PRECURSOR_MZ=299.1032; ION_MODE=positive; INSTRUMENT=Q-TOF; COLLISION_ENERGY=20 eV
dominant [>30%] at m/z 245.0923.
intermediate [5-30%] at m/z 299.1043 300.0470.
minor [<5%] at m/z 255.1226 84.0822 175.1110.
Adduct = [M+H-NH3]+
Formula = C16H17N3O4
Fragments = 245.0923 C13H13N2O3+
Smiles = NC(=O)CCn1nc(-c2ccc3c(c2)OCCCO3)ccc1=O
